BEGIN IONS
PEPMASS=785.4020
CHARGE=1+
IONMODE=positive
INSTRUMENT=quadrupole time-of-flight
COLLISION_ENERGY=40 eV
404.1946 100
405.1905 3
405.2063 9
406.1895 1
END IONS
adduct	[2M+Na]+
formula	C22H27N3O3
